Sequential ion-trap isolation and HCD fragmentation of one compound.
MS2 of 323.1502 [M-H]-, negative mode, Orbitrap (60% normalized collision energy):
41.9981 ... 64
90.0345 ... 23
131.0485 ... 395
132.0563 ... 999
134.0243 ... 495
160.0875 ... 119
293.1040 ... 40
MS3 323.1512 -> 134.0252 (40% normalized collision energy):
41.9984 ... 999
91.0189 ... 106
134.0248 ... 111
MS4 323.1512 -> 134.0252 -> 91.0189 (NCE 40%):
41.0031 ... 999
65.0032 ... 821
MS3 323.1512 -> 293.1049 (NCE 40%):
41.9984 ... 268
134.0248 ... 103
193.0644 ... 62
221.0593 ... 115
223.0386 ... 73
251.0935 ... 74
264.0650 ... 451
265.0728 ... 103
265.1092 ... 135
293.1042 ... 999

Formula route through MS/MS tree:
C18H19N4O2- -(C11H15N3)-> C7H4NO2- -(CHNO)-> C6H3O-
C18H19N4O2- -(C2H6)-> C16H13N4O2-
{"formula": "C18H20N4O2", "smiles": "O(CC)c1cccc(NC(=O)c2cc3cnn(CC)c3nc2C)c1"}
